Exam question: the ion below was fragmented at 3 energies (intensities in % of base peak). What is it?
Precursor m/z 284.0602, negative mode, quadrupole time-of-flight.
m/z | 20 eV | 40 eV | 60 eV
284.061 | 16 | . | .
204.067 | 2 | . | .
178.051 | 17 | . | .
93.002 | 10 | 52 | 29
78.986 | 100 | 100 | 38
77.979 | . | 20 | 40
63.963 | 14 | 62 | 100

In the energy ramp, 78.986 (CH3O2S-) starts as the base peak and 63.963 (O2S-) ends as it.
ADDUCT: [M-H]-
FRAGMENTS: 178.051 C9H8NO3-, 93.002 C2H5O2S-, 78.986 CH3O2S-, 77.979 CH2O2S-, 63.963 O2S-
FORMULA: C12H15NO5S
SMILES: COC(=O)c1ccc(C(=O)NCCS(C)(=O)=O)cc1
NAME: methyl 4-[(2-methanesulfonylethyl)carbamoyl]benzoate
